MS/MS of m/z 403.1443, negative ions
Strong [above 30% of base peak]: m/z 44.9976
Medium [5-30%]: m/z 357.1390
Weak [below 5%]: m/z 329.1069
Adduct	[M+HCOO]-
Formula	C18H22N4O2S
Smiles	CCSc1ccccc1C(=O)N1CCC(n2cc(NC(C)=O)cn2)C1
Instrument	Orbitrap ID-X
Collision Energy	NCE 20
